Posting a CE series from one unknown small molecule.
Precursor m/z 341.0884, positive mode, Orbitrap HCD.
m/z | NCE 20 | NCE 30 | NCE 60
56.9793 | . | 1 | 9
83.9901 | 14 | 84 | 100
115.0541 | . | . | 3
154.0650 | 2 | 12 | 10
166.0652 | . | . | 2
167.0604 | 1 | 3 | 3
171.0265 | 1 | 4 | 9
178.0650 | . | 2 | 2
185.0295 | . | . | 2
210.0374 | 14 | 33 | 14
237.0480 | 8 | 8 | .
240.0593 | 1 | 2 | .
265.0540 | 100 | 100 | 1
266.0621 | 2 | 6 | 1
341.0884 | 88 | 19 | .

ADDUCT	[M+H]+
FRAGMENTS	265.0540 C14H9N4S+
FORMULA	C17H16N4S2
SMILES	CCCSCc1nnc2sc(-c3cccc4ccccc34)nn12
